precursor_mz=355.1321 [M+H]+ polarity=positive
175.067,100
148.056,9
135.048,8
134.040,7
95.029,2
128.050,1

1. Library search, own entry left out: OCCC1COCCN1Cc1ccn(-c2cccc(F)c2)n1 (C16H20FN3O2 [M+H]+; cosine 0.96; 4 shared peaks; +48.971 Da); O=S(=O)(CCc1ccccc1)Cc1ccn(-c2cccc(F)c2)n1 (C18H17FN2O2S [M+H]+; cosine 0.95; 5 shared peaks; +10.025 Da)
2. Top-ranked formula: C17H15FN6O2
3. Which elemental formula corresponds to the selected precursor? C17H16FN6O2+
4. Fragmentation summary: 175.067 C10H8FN2+
5. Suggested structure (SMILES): Cn1c(=O)c2c(ncn2Cc2ccn(-c3cccc(F)c3)n2)n(C)c1=O
6. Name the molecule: 7-{[1-(3-fluorophenyl)-1H-pyrazol-3-yl]methyl}-1,3-dimethyl-2,3,6,7-tetrahydro-1H-purine-2,6-dione
7. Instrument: Bruker timsTOF Pro 2
8. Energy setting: 40 eV
9. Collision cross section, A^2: 186.6
